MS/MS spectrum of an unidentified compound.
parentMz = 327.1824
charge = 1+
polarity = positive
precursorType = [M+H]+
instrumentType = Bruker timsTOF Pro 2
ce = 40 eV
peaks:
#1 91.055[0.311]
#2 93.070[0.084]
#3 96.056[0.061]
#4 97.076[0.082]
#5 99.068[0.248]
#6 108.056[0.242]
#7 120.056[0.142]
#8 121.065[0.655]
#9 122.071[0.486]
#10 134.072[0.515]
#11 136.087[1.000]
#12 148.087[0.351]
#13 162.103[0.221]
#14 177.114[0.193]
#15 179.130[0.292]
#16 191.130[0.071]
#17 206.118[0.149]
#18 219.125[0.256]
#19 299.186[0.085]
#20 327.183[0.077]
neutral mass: 326.1743
precursor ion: C18H23N4O2+
fragments: 136.087 C7H10N3+, 134.072 C7H8N3+, 121.065 C8H9O+
formula: C18H22N4O2
rdbe: 10
groups: amide, benzene ring
name: 2-(3-methylphenoxy)-1-[4-(pyridazin-3-yl)-1,4-diazepan-1-yl]ethan-1-one
smiles: Cc1cccc(OCC(=O)N2CCCN(c3cccnn3)CC2)c1
